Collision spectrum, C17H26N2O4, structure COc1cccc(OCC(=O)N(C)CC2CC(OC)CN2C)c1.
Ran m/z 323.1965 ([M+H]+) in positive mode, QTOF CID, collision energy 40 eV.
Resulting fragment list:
strong (>30%): 96.0812 [C6H10N+] 128.1075 [C7H14NO+]
medium (5-30%): 81.0577 [C5H7N+] 82.0656 [C5H8N+] 94.0659 [C6H8N+] 114.0918 [C6H12NO+] 137.0603 [C8H9O2+] 199.1448 [C10H19N2O2+]
Collision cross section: 176.1
